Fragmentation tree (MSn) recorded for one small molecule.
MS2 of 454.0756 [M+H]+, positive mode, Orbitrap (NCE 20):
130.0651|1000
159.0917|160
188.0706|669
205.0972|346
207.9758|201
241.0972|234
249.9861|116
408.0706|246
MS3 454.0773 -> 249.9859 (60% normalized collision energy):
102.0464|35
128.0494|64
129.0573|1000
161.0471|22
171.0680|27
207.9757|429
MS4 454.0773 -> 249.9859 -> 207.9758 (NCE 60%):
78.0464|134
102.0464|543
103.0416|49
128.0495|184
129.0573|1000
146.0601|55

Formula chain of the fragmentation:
C22H21BrN3O3+ -(C11H12N2O2)-> C11H9BrNO+ -(C2H2O)-> C9H7BrN+
Formula: C22H20BrN3O3
Class: Carboxylic acids and derivatives
Smiles: O=C(CCn1ccc2c(Br)cccc21)NC(Cc1c[nH]c2ccccc12)C(=O)O
